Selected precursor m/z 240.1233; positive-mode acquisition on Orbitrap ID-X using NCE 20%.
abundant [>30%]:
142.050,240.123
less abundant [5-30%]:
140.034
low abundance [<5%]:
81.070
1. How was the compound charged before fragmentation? [M+H]+
2. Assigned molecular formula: C12H17NO4
3. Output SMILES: CC(C)CC(O)C1Oc2cc(C)[nH]c(=O)c2O1
4. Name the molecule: Dihydroisoflavipucine
